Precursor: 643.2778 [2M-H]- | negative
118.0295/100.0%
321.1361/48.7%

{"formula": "C18H18N4O2", "fragments": "321.1361 C18H17N4O2-; 118.0295 C7H4NO-", "smiles": "N#Cc1ccc(OC2CN(C(=O)C3CCCc4cn[nH]c43)C2)cc1", "instrument": "Bruker timsTOF Pro 2", "collision_energy": "20/40/60 eV combined", "ccs": "253.2"}
